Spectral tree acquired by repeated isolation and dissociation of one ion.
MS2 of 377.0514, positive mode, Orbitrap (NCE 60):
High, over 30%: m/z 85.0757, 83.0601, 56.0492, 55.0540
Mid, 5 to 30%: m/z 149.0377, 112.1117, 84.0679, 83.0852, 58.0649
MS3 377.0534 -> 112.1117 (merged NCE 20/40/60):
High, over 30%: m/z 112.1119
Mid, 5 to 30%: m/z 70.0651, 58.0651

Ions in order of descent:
C14H22BrN2O3S+ -(C7H8BrNO3S)-> C7H14N+
{"adduct": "[M+H]+", "formula": "C14H21BrN2O3S", "smiles": "O=S(=O)(c1ccc(Br)o1)N1CCN(C2CCCCC2)CC1"}
